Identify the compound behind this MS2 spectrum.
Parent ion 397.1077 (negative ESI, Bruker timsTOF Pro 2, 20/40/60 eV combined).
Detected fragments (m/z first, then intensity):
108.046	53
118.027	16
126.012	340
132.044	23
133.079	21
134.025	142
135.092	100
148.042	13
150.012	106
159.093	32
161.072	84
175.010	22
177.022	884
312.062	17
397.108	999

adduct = [M-H]-
neutral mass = 398.1146
precursor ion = C20H18ClN4O3-
fragments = 177.022 C9H6ClN2-, 161.072 C9H9N2O-, 135.092 C8H11N2-, 134.025 C7H4NO2-, 108.046 C6H6NO-
formula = C20H19ClN4O3
rdbe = 13
groups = amide, benzene ring, pyrazole, aryl chloride
smiles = CCNC(=O)COc1cccc(NC(=O)c2cnn(-c3cccc(Cl)c3)c2)c1
